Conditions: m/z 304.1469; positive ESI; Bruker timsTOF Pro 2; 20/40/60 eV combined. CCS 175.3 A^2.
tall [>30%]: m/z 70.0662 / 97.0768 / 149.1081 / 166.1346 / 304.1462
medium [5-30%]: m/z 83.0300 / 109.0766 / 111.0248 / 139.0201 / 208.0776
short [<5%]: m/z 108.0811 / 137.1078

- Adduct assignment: [M+H]+
- Formula: C16H18FN3O2
- Functional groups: amide; phenol; benzene ring; pyrrolidine; pyrazole; aryl fluoride
- Annotated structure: Cc1c(C2CCCN2C(=O)c2cc(F)ccc2O)cnn1C
